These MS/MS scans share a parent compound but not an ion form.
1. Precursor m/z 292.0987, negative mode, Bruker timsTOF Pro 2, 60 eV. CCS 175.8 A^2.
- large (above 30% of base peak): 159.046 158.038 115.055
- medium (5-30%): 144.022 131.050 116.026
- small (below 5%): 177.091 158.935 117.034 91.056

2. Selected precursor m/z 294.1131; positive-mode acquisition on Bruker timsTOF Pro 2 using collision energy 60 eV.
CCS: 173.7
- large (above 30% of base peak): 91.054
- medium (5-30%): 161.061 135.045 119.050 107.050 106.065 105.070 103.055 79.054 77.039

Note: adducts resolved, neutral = 293.1060 from 292.0987 as [M-H]-; 293.1058 from 294.1131 as [M+H]+.
Formula	C18H15NO3
Fragments	from the [M-H]- precursor, 159.046 C10H7O2-; 158.038 C10H6O2-; 131.050 C9H7O-; 116.026 C8H4O-; 115.055 C9H7-
Smiles	Cc1ccc(NC(=O)c2cc(=O)c3cc(C)ccc3o2)cc1
Name	6-methyl-N-(4-methylphenyl)-4-oxo-4H-chromene-2-carboxamide
